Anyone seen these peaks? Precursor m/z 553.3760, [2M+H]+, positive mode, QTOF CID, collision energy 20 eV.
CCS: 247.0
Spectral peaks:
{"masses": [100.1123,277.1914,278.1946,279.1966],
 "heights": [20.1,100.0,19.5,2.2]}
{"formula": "C16H24N2O2", "rdbe": "6", "smiles": "COc1cc(CNC(=O)NCC2CC2(C)C)ccc1C"}
